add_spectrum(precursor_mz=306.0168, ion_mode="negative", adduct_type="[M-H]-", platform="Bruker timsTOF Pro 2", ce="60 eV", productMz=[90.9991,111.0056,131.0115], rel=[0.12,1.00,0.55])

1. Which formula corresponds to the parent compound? C10H8F3N3O3S
2. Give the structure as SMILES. CCc1nc(NS(=O)(=O)c2cc(F)c(F)c(F)c2)no1
